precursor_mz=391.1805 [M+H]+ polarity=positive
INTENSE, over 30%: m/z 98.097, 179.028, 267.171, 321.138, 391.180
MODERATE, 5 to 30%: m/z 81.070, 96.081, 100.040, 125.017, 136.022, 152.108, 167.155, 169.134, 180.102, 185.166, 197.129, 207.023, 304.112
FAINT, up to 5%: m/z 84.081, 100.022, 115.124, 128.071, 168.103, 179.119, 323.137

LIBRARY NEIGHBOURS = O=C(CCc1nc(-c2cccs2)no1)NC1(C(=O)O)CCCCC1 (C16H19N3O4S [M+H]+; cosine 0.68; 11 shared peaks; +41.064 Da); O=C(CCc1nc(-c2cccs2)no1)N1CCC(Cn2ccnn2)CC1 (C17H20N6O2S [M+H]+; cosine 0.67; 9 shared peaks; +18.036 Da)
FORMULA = C19H26N4O3S
SMILES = CCCC(=O)NCC1CCCN(C(=O)CCc2nc(-c3ccsc3)no2)C1
INSTRUMENT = Bruker timsTOF Pro 2
COLLISION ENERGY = stepped 20/40/60 eV
CCS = 186.2
